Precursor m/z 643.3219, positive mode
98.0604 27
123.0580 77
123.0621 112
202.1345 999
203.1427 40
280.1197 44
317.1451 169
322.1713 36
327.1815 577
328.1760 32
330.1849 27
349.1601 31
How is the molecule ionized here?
[2M+H]+
Monoisotopic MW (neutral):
321.1576
Elemental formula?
C17H23NO5
Proposed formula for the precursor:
C34H47N2O10+
Major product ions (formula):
280.1197 C14H18NO5+
Structure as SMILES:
CC(C)Oc1ccccc1CC(=O)N1CCC(O)(C(=O)O)CC1
Instrument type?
Bruker timsTOF Pro 2
CE:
20/40/60 eV combined
CCS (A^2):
247.7
